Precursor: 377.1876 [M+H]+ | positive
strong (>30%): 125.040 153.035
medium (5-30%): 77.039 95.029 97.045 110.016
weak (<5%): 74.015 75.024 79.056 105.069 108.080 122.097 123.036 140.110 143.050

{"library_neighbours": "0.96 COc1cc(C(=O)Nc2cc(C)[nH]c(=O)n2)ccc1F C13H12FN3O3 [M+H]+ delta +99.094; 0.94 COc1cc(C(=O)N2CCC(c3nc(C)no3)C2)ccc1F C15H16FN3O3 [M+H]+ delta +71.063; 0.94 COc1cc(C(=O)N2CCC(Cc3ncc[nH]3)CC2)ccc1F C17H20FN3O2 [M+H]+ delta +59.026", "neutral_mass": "376.1798", "formula": "C20H25FN2O4", "diagnostic_ions": "77.039 = phenyl", "smiles": "C12COCC1N(C(C)=O)CC21CCN(C(=O)c2ccc(F)c(OC)c2)CC1", "name": "1-[(3aR,6aS)-1'-(4-fluoro-3-methoxybenzoyl)-hexahydrospiro[furo[3,4-b]pyrrole-3,4'-piperidin]-1-yl]ethan-1-one", "instrument": "Bruker timsTOF Pro 2", "collision_energy": "60 eV", "ccs": "188.9"}
